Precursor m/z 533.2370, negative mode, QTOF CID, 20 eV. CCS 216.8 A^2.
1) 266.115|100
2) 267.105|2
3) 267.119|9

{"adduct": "[2M-H]-", "formula": "C12H17N3O4", "fragments": "266.115 C12H16N3O4-"}
